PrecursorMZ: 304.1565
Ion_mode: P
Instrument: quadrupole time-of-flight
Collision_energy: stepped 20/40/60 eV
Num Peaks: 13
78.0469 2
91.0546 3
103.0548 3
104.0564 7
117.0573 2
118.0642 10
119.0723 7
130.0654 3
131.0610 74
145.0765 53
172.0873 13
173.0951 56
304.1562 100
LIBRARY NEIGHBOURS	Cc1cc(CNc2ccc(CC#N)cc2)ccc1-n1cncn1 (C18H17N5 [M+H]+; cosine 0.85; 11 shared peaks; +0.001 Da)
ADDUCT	[M+H]+
NEUTRAL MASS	303.1484
FORMULA	C18H17N5
FRAGMENTS	173.0951 C10H11N3+, 172.0873 C10H10N3+, 145.0765 C9H9N2+, 131.0610 C8H7N2+, 130.0654 C9H8N+, 119.0723 C8H9N+, 118.0642 C8H8N+, 91.0546 C7H7+
SMILES	Cc1c(C#N)cccc1NCc1ccc(-n2cncn2)c(C)c1
